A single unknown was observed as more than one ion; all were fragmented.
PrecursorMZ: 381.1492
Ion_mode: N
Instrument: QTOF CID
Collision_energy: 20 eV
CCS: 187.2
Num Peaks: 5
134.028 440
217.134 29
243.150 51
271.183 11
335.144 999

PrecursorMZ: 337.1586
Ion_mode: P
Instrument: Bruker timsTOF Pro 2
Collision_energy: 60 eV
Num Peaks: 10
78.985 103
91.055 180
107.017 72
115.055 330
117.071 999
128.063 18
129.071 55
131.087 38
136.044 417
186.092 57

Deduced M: 336.1510 from 381.1492 as [M+HCOO]-, 336.1513 from 337.1586 as [M+H]+.
{"formula": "C17H24N2O3S", "fragments": "from the [M+H]+ precursor, 136.044 C4H10NO2S+, 117.071 C9H9+, 115.055 C9H7+, 91.055 C7H7+, 78.985 CH3O2S+", "smiles": "CC1(CNC(=O)N2CCS(=O)(=O)CC2)CCCc2ccccc21"}
